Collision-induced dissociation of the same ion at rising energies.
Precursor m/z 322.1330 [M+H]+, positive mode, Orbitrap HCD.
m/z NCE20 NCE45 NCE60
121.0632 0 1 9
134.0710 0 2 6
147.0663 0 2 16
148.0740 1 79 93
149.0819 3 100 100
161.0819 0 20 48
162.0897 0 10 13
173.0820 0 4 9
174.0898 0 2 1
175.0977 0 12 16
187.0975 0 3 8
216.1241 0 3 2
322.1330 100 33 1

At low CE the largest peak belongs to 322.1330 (C14H20N5O2S+); by high CE, 149.0819 (C7H9N4+) is largest.
Q: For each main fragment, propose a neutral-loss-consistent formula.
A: 175.0977 C9H11N4+; 162.0897 C8H10N4+; 161.0819 C8H9N4+; 149.0819 C7H9N4+; 148.0740 C7H8N4+; 147.0663 C7H7N4+
Q: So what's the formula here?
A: C14H19N5O2S
Q: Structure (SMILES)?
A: Cn1ccc2c(N3CCN(S(=O)(=O)C4CC4)CC3)ncnc21
